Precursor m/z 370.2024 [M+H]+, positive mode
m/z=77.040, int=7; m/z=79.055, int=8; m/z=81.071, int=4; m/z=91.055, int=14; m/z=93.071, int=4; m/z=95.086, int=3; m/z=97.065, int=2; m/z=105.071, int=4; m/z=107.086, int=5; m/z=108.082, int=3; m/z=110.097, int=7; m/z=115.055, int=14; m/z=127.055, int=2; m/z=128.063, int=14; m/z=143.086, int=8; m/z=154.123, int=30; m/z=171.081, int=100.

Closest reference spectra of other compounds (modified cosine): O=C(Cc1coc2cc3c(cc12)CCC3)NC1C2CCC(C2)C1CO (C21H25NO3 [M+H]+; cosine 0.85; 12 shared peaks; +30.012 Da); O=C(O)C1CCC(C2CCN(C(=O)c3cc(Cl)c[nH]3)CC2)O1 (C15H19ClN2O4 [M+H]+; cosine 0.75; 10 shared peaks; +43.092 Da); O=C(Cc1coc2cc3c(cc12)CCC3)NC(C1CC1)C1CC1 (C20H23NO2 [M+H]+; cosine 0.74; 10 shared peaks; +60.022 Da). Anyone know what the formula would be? C22H27NO4. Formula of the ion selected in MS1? C22H28NO4+. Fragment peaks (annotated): 171.081 C12H11O+, 154.123 C9H16NO+, 91.055 C7H7+. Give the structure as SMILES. O=C(Cc1coc2cc3c(cc12)CCC3)N1CC(O)CC2(CCOCC2)C1. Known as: 1-{4-hydroxy-9-oxa-2-azaspiro[5.5]undecan-2-yl}-2-{5H,6H,7H-indeno[5,6-b]furan-3-yl}ethan-1-one. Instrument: Bruker timsTOF Pro 2. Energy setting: 60 eV. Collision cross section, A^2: 192.0.
